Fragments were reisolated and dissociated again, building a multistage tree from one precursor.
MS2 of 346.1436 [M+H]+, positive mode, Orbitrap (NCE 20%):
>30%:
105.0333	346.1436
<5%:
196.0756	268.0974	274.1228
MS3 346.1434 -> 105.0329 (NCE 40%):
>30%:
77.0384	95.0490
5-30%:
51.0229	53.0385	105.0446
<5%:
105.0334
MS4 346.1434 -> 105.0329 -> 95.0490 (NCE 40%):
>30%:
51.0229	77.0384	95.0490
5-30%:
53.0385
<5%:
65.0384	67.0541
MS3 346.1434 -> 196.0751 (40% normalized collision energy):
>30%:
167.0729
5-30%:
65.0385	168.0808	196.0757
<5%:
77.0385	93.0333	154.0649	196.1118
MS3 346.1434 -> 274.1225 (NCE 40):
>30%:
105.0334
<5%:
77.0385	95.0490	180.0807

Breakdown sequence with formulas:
C22H20NO3+ -(C15H15NO2)-> C7H5O+
C22H20NO3+ -(C9H10O2)-> C13H10NO+
C22H20NO3+ -(C3H4O2)-> C19H16NO+
Q: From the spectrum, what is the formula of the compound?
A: C22H19NO3
Q: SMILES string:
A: CCOC(=O)c1ccc(N(C(=O)c2ccccc2)c2ccccc2)cc1
Q: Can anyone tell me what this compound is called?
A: ethyl 4-(benzoylanilino)benzoate
